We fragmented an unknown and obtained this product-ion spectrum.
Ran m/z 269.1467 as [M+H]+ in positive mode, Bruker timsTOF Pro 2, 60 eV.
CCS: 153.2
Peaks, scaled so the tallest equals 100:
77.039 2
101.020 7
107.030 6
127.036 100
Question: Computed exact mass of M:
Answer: 268.1387
Question: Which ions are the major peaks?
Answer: 127.036 C7H5F2+
Question: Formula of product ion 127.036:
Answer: C7H5F2+
Question: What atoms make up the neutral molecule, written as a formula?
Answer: C14H18F2N2O
Question: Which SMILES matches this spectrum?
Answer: NC(=O)CC1CCCCN1Cc1c(F)cccc1F
Question: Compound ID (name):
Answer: 2-{1-[(2,6-difluorophenyl)methyl]piperidin-2-yl}acetamide
